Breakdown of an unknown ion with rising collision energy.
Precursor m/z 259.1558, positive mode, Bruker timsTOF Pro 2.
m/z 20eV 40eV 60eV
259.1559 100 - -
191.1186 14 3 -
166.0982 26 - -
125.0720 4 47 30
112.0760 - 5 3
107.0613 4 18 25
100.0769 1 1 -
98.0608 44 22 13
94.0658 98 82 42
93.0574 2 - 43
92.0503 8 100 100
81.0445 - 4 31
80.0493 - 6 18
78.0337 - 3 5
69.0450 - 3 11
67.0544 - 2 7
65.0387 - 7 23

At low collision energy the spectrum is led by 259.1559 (C14H19N4O+); at high energy, 92.0503 (C6H6N+) takes over.
adduct: [M+H]+
formula: C14H18N4O
smiles: c1cncc(CN2CCOC(Cn3cccn3)C2)c1
